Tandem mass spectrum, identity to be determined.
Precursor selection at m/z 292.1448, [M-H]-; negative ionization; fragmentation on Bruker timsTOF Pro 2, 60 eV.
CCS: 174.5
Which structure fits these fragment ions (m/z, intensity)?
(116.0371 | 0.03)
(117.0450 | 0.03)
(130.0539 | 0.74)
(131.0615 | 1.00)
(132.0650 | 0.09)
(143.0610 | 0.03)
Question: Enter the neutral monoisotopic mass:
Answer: 293.1528
Question: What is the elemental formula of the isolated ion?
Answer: C18H18N3O-
Question: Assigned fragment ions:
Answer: 131.0615 C8H7N2-; 130.0539 C8H6N2-; 116.0371 C7H4N2-
Question: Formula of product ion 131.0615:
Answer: C8H7N2-
Question: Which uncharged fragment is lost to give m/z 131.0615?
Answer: C10H11NO
Question: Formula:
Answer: C18H19N3O
Question: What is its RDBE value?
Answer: 11
Question: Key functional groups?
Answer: amide, benzene ring, imidazole
Question: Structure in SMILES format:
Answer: Cc1ccc(C)c(C(=O)NCCc2nc3ccccc3[nH]2)c1
